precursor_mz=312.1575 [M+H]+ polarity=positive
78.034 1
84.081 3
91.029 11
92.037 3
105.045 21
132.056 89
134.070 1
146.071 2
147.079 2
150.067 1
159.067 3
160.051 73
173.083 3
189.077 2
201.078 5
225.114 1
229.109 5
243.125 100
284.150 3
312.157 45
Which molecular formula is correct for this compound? C15H17N7O
Deduced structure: Cc1nc2c(C(=O)N3CCCC3Cn3ccnn3)ccnc2[nH]1
Instrument: Bruker timsTOF Pro 2
Energy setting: stepped 20/40/60 eV
Collision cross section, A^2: 166.6
